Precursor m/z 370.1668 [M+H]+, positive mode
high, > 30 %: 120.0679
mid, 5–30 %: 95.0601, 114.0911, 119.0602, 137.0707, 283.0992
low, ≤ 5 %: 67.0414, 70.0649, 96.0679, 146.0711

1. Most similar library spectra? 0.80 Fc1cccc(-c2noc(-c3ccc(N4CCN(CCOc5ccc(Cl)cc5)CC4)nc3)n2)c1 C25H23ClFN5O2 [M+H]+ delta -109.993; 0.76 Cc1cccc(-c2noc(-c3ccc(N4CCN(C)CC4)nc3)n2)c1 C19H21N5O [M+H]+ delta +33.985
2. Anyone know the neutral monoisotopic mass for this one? 369.1601
3. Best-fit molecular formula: C19H20FN5O2
4. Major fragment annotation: 283.0992 C15H12FN4O+, 119.0602 C7H7N2+, 114.0911 C6H12NO+, 95.0601 C5H7N2+, 67.0414 C4H5N+
5. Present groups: tertiary amine, benzene ring, pyridine, morpholine, aryl fluoride
6. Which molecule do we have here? 5-[3-(4-FLUOROPHENYL)-1,2,4-OXADIAZOL-5-YL]-N-[2-(MORPHOLIN-4-YL)ETHYL]PYRIDIN-2-AMINE
7. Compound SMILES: Fc1ccc(-c2noc(-c3ccc(NCCN4CCOCC4)nc3)n2)cc1
8. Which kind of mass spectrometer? Orbitrap ID-X
9. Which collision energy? NCE 60%
